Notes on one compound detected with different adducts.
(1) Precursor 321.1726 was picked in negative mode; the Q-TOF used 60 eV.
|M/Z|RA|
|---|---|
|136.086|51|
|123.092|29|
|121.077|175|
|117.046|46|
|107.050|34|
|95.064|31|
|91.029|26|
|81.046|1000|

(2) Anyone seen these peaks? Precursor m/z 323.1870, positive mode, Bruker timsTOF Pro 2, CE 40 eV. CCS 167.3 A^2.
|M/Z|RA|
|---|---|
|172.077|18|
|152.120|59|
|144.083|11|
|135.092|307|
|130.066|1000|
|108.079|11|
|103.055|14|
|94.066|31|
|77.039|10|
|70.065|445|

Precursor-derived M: 322.1799 from 321.1726 as [M-H]-, 322.1797 from 323.1870 as [M+H]+.
formula: C19H22N4O
fragments: from the [M+H]+ precursor, 152.120 C8H14N3+, 135.092 C8H11N2+, 130.066 C9H8N+, 94.066 C6H8N+, 70.065 C4H8N+
smiles: Cn1cc(C2CCCN2C(=O)CCc2c[nH]c3ccccc23)cn1
